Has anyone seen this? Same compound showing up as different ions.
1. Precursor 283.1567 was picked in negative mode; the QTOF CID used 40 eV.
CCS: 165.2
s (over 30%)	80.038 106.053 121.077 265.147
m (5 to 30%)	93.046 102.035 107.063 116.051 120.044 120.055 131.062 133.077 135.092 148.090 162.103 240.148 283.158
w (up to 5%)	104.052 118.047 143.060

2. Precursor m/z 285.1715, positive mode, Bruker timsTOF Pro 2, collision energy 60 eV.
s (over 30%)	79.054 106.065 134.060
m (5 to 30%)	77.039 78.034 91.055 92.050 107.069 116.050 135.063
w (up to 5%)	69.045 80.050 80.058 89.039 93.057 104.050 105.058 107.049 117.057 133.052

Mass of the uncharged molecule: 284.1640 from 283.1567 as [M-H]-; 284.1642 from 285.1715 as [M+H]+.
formula	C16H20N4O
fragments	from the [M+H]+ precursor, 134.060 C8H8NO+, 116.050 C8H6N+, 106.065 C7H8N+, 79.054 C6H7+, 77.039 C6H5+
smiles	NC(=O)c1cccc(CN2CCCCC2c2ncc[nH]2)c1
